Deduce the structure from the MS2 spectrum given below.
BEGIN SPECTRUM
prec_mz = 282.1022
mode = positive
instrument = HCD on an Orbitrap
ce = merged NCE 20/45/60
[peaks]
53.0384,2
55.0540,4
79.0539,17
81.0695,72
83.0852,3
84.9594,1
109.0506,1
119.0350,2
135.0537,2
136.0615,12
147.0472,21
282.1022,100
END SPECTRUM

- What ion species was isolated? [M+H]+
- State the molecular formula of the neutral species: C11H15N5O2S
- Translate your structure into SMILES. O=S1(=O)CCC(CNc2ncnc3[nH]ncc23)CC1
